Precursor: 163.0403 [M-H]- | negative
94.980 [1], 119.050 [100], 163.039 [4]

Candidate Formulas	C9H8O3 (+1.4 ppm), C7H10F2S (+2.7 ppm)
Formula	C9H8O3
Class	Hydroxycinnamic acids and derivatives
Np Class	Shikimates and Phenylpropanoids / Phenylpropanoids (C6-C3)
Smiles	O=C(O)C=Cc1ccc(O)cc1
Name	p-coumaric acid
Reported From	Olea europaea, Vitis vinifera, Malus pumila, Malus domestica and 292 more
Instrument	Orbitrap ID-X
Collision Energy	NCE 30
